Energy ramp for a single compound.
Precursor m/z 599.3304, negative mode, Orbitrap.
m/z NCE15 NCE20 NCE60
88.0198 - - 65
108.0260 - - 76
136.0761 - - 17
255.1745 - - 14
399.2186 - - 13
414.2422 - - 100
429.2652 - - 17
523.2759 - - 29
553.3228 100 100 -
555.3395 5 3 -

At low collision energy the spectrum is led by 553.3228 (C33H43F2N2O3-); at high energy, 414.2422 (C28H32NO2-) takes over.
{"adduct": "[M+HCOO]-", "fragments": "553.3228 C33H43F2N2O3-; 414.2422 C28H32NO2-; 255.1745 C18H23O-; 88.0198 C6H2N-", "formula": "C33H44F2N2O3", "smiles": "N(C(=O)C(C)(F)F)C12CCC(C)(C)CC1C1C(=O)C=C3C4(C)C=C(C#N)C(=O)C(C)(C)C4CCC3(C)C1(C)CC2", "name": "Omaveloxolone"}
